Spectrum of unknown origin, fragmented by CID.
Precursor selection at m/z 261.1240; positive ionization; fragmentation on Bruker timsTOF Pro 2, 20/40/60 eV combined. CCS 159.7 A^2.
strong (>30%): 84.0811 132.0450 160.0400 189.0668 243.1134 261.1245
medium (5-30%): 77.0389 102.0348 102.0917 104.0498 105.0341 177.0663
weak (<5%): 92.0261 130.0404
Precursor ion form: [M+H]+. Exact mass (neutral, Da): 260.1161. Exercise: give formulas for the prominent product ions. 243.1134 C14H15N2O2+, 189.0668 C10H9N2O2+, 132.0450 C8H6NO+. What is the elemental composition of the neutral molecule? C14H16N2O3. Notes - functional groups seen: amide; alcohol; benzene ring; piperidine. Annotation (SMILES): O=C(Cc1noc2ccccc12)N1CCC(O)CC1. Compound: 2-(1,2-benzoxazol-3-yl)-1-(4-hydroxypiperidin-1-yl)ethan-1-one.
